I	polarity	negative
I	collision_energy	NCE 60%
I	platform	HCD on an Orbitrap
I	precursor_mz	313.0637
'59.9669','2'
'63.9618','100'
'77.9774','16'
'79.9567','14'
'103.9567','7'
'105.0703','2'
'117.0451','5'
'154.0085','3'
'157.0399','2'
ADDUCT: [M-H]-
NEUTRAL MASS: 314.0725
PRECURSOR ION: C16H13N2O3S-
FRAGMENTS: 117.0451 C7H5N2-, 103.9567 C2O3S-, 79.9567 O3S-, 77.9774 CH2O2S-, 63.9618 O2S-
FORMULA: C16H14N2O3S
RDBE: 11
GROUPS: amide; nitrile; benzene ring
SMILES: N#Cc1ccc(NC(=O)CS(=O)(=O)Cc2ccccc2)cc1
